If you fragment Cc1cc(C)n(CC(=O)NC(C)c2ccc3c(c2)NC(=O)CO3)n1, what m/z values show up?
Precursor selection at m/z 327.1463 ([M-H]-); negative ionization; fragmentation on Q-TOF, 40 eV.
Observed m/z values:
# ABUNDANT, >30%
146.0609 [C9H8NO-], 174.0563 [C10H8NO2-]
# LESS ABUNDANT, 5-30%
144.0457 [C9H6NO-]
# LOW ABUNDANCE, <5%
119.0501 [C8H7O-], 148.0401 [C8H6NO2-]
Collision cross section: 178.9
